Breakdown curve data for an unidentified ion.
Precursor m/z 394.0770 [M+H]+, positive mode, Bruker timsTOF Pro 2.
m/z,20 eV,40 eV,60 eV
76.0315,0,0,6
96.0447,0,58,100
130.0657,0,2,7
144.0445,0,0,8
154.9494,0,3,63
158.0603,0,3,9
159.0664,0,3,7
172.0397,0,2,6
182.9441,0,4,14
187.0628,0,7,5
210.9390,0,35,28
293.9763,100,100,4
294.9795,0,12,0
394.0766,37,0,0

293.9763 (C12H9BrNO3+) rules the low-energy spectrum, and 96.0447 (C5H6NO+) rules the high-energy one.
FRAGMENTS: 293.9763 C12H9BrNO3+, 210.9390 C8H4BrO2+, 182.9441 C7H4BrO+, 154.9494 C6H4Br+, 96.0447 C5H6NO+
FORMULA: C17H20BrN3O3
SMILES: Cc1cc(COc2ccc(C(=O)N3CCC(N)CC3)cc2Br)no1
